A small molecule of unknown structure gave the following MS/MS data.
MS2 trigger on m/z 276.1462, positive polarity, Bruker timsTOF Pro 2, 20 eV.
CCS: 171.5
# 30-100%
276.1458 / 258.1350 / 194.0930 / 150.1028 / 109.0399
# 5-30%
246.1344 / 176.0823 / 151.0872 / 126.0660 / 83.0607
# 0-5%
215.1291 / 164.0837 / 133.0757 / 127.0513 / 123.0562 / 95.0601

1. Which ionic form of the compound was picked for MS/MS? [M+H]+
2. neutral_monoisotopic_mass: 275.1382
3. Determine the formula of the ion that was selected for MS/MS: C13H18N5O2+
4. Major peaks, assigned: 258.1350 C13H16N5O+; 150.1028 C8H12N3+; 109.0399 C5H5N2O+
5. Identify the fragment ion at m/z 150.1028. C8H12N3+
6. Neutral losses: H2O (water) to 258.1350
7. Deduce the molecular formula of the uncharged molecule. C13H17N5O2
8. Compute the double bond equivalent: 8
9. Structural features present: amide; imidazole; pyrazole
10. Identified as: 1-methyl-N-[(2R,3S)-2-(1-methyl-1H-pyrazol-4-yl)oxolan-3-yl]-1H-imidazole-5-carboxamide
11. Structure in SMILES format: Cn1cc(C2OCCC2NC(=O)c2cncn2C)cn1
